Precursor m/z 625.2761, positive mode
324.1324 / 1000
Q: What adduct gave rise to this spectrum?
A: [2M+Na]+
Q: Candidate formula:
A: C16H19N3O3
Q: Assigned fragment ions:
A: 324.1324 C16H19N3NaO3+
Q: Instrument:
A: Bruker timsTOF Pro 2
Q: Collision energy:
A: 20 eV
Q: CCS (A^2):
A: 243.5
